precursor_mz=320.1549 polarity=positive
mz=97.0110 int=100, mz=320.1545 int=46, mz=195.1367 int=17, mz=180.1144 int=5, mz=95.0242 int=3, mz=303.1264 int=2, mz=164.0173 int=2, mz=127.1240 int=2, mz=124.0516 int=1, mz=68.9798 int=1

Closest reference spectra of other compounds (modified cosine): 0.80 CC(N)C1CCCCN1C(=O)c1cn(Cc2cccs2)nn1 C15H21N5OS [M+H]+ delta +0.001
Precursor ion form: [M+H]+
Neutral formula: C15H21N5OS
State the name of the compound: 1-(1-{1-[(thiophen-2-yl)methyl]-1H-1,2,3-triazole-4-carbonyl}piperidin-3-yl)ethan-1-amine
Putative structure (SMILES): CC(N)C1CCCN(C(=O)c2cn(Cc3cccs3)nn2)C1
Which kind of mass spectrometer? Bruker timsTOF Pro 2
Which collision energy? 20/40/60 eV combined
CCS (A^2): 249.0
